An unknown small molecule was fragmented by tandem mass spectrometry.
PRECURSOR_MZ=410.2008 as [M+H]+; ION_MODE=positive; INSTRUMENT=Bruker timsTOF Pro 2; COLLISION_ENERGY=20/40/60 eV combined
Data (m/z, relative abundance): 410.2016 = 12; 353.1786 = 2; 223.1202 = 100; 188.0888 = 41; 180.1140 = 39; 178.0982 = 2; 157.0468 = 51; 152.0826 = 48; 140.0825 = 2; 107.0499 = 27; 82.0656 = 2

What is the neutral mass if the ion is [M+H]+? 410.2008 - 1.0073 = 409.1935 Da.
Formula: C19H25F2N5O3, +2.4 ppm, RDBE 9 (one of 90 candidates at 10 ppm).
Reading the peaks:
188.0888 C9H12F2NO+, loss of C10H14N4O2
157.0468 C8H7F2O+, loss of C11H19N5O2
Which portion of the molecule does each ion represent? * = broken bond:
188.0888 *N(C)Cc1ccc(OC(F)F)cc1
157.0468 *Cc1ccc(OC(F)F)cc1
Formula C19H25F2N5O3 - structure CN(Cc1ccc(OC(F)F)cc1)C(=O)NCCCn1nc2n(c1=O)CCCC2.
